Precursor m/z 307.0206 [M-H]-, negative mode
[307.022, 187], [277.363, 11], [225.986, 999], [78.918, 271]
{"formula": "C12H13BrN4O", "smiles": "CCc1ccc(Br)cc1C(=O)NCc1c[nH]nn1", "instrument": "Bruker timsTOF Pro 2", "collision_energy": "stepped 20/40/60 eV", "ccs": "180.4"}
